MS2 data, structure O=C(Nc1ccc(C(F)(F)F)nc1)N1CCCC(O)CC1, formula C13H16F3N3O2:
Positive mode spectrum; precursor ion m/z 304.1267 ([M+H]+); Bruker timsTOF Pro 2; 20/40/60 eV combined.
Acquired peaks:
Tall: 169.0218,189.0281 [C7H4F3N2O+],304.1275 [C13H17F3N3O2+]. Medium: 98.0974 [C6H12N+],116.1079 [C6H14NO+],119.0248,141.0268,286.1167 [C13H15F3N3O+]. Short: 88.0399,91.0298,114.0158,142.0872 [C7H12NO2+].
Collision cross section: 167.9
